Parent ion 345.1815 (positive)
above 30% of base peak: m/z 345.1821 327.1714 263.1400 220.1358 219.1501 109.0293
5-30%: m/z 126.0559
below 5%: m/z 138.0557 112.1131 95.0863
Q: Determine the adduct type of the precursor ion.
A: [M+H]+
Q: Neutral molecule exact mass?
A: 344.1736
Q: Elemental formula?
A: C19H24N2O4
Q: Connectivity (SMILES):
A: Cc1coc(C(=O)NC2CCCCCC2NC(=O)c2cc(C)co2)c1
Q: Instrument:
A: Bruker timsTOF Pro 2
Q: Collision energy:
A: 20 eV
Q: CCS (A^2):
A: 186.4
